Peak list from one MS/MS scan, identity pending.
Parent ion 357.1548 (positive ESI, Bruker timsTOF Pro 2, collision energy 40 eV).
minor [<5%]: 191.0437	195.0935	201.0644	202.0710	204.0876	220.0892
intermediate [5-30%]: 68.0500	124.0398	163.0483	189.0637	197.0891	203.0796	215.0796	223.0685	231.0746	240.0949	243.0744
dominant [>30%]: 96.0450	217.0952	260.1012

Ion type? [M+H]+
Top-ranked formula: C16H19F3N4O2
Give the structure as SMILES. Cc1nc(C)c(C(=O)N2CCCC(c3nc(C(F)(F)F)cn3C)C2)o1
